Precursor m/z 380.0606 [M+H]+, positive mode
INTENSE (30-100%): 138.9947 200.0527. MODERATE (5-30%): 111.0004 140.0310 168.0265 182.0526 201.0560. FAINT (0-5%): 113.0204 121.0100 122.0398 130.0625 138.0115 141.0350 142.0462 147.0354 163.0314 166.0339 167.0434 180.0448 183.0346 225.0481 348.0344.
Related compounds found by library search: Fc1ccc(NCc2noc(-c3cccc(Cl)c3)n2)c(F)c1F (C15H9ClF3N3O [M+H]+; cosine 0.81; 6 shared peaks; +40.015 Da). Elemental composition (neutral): C17H12ClF2N3O3. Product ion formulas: 200.0527 C9H8F2NO2+, 182.0526 C8H6F2N3+, 168.0265 C8H4F2NO+, 140.0310 C7H4F2N+. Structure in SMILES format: COC(=O)c1cc(NCc2noc(-c3cccc(Cl)c3)n2)c(F)cc1F. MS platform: Bruker timsTOF Pro 2. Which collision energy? 40 eV. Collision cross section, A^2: 257.5.
